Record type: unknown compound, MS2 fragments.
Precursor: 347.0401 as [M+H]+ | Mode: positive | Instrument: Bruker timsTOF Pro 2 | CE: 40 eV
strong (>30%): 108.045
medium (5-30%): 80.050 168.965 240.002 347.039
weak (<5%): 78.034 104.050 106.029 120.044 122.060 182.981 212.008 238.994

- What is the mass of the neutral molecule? 346.0317
- Best-matching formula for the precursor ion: C16H16BrN2O2+
- Assigned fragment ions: 240.002 C10H11BrNO+, 108.045 C6H6NO+, 80.050 C5H6N+
- State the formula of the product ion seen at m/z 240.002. C10H11BrNO+
- Going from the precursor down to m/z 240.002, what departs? C6H5NO
- Identify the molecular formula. C16H15BrN2O2
- What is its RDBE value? 10
- Structural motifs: amide, benzene ring, pyridine, morpholine, aryl bromide
- Structure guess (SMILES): O=C(c1cccnc1)N1CCOC(c2ccccc2Br)C1
